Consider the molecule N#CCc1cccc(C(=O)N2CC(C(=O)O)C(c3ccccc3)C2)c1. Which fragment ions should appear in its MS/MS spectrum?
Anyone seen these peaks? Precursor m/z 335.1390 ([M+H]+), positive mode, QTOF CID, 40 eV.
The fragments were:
M/Z: 144.045 116.050 89.039 145.065
I(rel): 100 44 6 3
